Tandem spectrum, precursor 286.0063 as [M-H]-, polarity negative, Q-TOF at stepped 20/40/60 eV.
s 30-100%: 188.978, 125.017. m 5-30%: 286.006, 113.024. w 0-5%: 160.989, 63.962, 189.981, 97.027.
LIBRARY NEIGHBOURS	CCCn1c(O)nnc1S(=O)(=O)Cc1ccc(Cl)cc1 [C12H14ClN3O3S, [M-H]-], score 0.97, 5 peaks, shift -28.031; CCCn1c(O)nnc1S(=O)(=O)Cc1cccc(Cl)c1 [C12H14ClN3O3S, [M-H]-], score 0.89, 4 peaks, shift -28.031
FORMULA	C10H10ClN3O3S
GROUPS	sulfone; benzene ring; aryl chloride
SMILES	Cn1c(O)nnc1S(=O)(=O)Cc1ccc(Cl)cc1
